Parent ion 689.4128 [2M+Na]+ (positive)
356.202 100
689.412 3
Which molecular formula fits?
C17H29F2NO3
Elemental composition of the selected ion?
C34H58F4N2NaO6+
Which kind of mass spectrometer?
Bruker timsTOF Pro 2
Which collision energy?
20 eV
Collision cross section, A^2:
263.2
